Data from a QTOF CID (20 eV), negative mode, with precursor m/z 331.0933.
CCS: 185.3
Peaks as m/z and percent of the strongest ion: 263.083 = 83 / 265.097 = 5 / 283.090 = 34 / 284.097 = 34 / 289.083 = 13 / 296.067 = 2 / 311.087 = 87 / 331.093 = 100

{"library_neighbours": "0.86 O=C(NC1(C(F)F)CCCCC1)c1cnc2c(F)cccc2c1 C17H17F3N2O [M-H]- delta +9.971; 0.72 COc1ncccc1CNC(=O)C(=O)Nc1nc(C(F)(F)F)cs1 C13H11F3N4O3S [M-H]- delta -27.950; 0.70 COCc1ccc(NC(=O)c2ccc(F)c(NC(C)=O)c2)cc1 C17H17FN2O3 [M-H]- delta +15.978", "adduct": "[M-H]-", "neutral_mass": "332.0995", "candidate_formulas": "C17H17FN2O2S (+3.3 ppm), C12H23F2O4PS (-5.1 ppm), C13H23ClF2O3S (-5.6 ppm); 80 CHNOPSFCl formulas within 10 ppm", "formula": "C17H17FN2O2S", "smiles": "CSCc1ccc(NC(=O)c2ccc(F)c(NC(C)=O)c2)cc1"}
